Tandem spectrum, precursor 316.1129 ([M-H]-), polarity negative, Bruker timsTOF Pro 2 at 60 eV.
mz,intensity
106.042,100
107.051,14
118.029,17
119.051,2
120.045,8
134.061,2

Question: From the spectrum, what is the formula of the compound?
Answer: C16H19N3O2S
Question: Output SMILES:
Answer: Cc1nc(CNC(=O)N(Cc2cccc(O)c2)C2CC2)cs1
